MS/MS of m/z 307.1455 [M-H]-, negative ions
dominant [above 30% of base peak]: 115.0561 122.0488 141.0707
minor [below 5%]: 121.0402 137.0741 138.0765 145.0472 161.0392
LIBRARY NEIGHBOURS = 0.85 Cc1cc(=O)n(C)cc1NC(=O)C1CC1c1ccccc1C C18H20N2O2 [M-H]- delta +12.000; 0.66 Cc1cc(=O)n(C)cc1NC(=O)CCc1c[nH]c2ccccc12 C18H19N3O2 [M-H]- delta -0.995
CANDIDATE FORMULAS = C19H20N2O2 (+1.0 ppm), C16H24ClF3 (+3.0 ppm), C12H17FN8O (+6.0 ppm); 27 CHNOPSFCl formulas within 10 ppm
FORMULA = C19H20N2O2
FRAGMENTS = 141.0707 C11H9-, 122.0488 C6H6N2O-, 115.0561 C9H7-
SMILES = Cc1cc(=O)n(C)cc1NC(=O)C1CC12CCc1ccccc12
INSTRUMENT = Bruker timsTOF Pro 2
COLLISION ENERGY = 60 eV
CCS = 182.7
